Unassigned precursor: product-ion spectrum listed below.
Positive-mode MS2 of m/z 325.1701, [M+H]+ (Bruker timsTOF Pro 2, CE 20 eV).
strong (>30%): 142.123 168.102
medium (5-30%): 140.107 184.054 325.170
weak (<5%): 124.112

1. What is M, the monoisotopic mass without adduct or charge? 324.1620
2. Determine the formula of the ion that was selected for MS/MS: C15H25N4O2S+
3. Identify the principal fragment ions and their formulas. 184.054 C7H10N3OS+; 168.102 C9H14NO2+; 142.123 C8H16NO+; 140.107 C8H14NO+
4. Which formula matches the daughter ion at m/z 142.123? C8H16NO+
5. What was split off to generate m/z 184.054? C8H15NO
6. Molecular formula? C15H24N4O2S
7. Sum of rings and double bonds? 6
8. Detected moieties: urea, pyrrolidine
9. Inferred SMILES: CC(C)c1nnc(CNC(=O)N2CCCC2C2CCCO2)s1
